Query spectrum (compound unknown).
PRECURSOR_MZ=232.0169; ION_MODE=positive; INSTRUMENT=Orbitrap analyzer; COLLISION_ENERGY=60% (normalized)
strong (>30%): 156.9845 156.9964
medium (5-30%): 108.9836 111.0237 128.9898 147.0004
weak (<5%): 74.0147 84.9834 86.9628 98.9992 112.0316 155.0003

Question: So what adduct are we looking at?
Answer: [M+H]+
Question: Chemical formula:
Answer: C9H7ClFNO3
Question: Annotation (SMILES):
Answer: O=C(O)CNC(=O)c1c(F)cccc1Cl
